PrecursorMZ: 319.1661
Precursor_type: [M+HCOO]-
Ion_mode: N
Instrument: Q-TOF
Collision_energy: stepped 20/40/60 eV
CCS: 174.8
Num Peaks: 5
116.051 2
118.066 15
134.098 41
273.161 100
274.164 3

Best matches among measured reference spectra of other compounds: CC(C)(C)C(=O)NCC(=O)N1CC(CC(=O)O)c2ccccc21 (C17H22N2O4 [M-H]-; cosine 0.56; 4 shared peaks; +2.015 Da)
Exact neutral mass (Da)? 274.1681
Formula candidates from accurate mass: C16H22N2O2 (-0.8 ppm), C13H23FN2O3 (-5.0 ppm), C12H18N8 (+9.0 ppm); 10 CHNOPSFCl formulas within 10 ppm
What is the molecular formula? C16H22N2O2
Label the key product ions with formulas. 273.161 C16H21N2O2-; 134.098 C9H12N-; 118.066 C8H8N-
Compound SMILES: CC(C)C(C(=O)NC1CC2CCC1O2)c1cccnc1
